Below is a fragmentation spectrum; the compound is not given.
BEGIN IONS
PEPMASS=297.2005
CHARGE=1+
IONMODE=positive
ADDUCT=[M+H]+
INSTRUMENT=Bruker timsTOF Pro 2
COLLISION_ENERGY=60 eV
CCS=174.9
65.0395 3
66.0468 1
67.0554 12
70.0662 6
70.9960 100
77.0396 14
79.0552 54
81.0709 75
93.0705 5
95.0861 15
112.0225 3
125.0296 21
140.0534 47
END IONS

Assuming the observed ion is [M+H]+, M is 297.2005 - 1.0073 = 296.1932 Da.
My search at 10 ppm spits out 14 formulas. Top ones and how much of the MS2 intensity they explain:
C11H23F3N6 -1.4 ppm, 59%
C16H28N2OS +3.3 ppm, 100%
C13H26F2N2O3 +7.0 ppm, 70%
C9H25FN8S +8.5 ppm, 65%
C13H24N6O2 -9.6 ppm, 52%
With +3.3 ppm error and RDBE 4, C16H28N2OS fits the fragments better than the alternatives.
Assigned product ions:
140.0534 C7H10NS+, loss of C9H19NO
125.0296 C6H7NS+, loss of C10H22NO
95.0861 C7H11+, loss of C9H18N2OS
81.0709 C6H9+, loss of C10H20N2OS
79.0552 C6H7+, loss of C10H22N2OS
Substructures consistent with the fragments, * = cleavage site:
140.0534 *Cc1csc(CCC)n1
125.0296 *c1csc(CCC)n1
95.0861 *C(*)C1CCCCC1
81.0709 *C1CCCCC1
Formula C16H28N2OS - structure CCCc1nc(CNC(CCO)C2CCCCC2)cs1.
